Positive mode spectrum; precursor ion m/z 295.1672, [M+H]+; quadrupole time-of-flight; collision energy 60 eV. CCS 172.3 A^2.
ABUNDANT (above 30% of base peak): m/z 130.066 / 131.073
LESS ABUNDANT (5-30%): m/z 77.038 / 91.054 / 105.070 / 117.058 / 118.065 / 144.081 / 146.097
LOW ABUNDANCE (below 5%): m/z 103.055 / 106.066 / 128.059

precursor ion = C16H19N6+
fragments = 146.097 C10H12N+, 144.081 C10H10N+, 131.073 C9H9N+, 130.066 C9H8N+, 118.065 C8H8N+, 117.058 C8H7N+, 91.054 C7H7+, 77.038 C6H5+
formula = C16H18N6
smiles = Cc1cc(NC2Cc3ccccc3N(C)C2)n2ncnc2n1
name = 1-methyl-N-{5-methyl-[1,2,4]triazolo[1,5-a]pyrimidin-7-yl}-1,2,3,4-tetrahydroquinolin-3-amine
